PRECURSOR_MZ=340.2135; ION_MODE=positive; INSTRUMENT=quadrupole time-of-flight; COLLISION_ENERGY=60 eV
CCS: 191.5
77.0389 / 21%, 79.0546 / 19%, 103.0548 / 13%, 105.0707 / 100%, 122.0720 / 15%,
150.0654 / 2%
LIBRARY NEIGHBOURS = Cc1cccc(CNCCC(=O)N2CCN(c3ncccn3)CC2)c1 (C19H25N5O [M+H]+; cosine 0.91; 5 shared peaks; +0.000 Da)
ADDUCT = [M+H]+
FORMULA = C19H25N5O
FRAGMENTS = 122.0720 C6H8N3+; 105.0707 C8H9+; 103.0548 C8H7+; 79.0546 C6H7+; 77.0389 C6H5+
DIAGNOSTIC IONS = 77.0389 = phenyl
SMILES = Cc1ccccc1CN1CCN(C(=O)C2CCc3nncn3C2)CC1
